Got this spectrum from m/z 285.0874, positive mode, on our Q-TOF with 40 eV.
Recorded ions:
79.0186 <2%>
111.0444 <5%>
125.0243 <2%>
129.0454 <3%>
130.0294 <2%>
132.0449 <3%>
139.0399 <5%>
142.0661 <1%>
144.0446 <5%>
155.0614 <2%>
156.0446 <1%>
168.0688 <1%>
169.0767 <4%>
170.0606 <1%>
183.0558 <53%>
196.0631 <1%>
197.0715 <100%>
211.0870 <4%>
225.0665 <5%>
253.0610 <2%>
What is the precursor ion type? [M+H]+. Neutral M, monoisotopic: 284.0797. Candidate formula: C15H12N2O4. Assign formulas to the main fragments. 225.0665 C13H9N2O2+, 197.0715 C12H9N2O+, 144.0446 C9H6NO+. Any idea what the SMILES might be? COC(=O)c1ccc(Cc2nc3ccccc3c(=O)[nH]2)o1. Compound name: methyl 5-[(4-oxo-3,4-dihydroquinazolin-2-yl)methyl]furan-2-carboxylate.
